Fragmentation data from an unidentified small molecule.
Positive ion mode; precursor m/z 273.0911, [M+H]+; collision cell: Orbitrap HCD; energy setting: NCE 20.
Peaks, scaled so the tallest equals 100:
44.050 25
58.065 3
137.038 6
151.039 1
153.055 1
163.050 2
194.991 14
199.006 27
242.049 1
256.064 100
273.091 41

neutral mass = 272.0831
precursor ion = C11H17N2O4S+
neutral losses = H3N (ammonia) to 256.064
formula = C11H16N2O4S
smiles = CN(CCN)S(=O)(=O)c1ccc2c(c1)OCCO2
